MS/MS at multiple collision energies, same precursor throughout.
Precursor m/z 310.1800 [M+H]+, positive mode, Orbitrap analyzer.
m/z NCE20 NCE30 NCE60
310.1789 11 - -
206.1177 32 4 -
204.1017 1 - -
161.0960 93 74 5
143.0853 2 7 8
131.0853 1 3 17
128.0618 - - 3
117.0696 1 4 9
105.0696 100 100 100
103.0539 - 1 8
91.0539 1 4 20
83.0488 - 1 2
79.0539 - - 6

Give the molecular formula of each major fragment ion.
206.1177 C12H16NO2+, 161.0960 C11H13O+, 131.0853 C10H11+, 105.0696 C8H9+, 91.0539 C7H7+
Empirical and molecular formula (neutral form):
C20H23NO2
Candidate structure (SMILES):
CC(NC(=O)C1(c2ccccc2)CCOCC1)c1ccccc1
